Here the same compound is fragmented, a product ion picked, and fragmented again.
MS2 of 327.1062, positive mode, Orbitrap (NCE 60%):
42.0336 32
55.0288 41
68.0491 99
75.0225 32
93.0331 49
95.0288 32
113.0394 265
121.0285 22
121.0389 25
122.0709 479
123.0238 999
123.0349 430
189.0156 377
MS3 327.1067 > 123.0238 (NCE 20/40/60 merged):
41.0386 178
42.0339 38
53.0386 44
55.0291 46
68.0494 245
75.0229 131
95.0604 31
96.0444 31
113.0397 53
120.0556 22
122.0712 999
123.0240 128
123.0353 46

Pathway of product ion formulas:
C14H14F3N4O2+ -(C7H10F2N4O)-> C7H4FO+
Q: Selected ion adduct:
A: [M+H]+
Q: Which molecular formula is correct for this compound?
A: C14H13F3N4O2
Q: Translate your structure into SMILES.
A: O=C(NC1CCCn2ncnc21)c1ccccc1OC(F)(F)F
